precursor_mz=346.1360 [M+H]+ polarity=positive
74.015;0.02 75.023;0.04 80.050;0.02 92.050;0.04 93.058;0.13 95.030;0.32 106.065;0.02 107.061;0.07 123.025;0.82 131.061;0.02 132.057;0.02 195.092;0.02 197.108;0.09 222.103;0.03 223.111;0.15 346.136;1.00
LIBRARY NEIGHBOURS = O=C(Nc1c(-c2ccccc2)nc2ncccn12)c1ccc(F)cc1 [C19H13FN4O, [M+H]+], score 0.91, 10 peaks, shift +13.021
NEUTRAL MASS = 345.1277
FORMULA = C21H16FN3O
FRAGMENTS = 123.025 C7H4FO+, 95.030 C6H4F+, 93.058 C6H7N+, 92.050 C6H6N+, 75.023 C6H3+
SMILES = Cc1cccn2c(NC(=O)c3ccc(F)cc3)c(-c3ccccc3)nc12
INSTRUMENT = Bruker timsTOF Pro 2
COLLISION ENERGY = 20/40/60 eV combined
CCS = 184.3
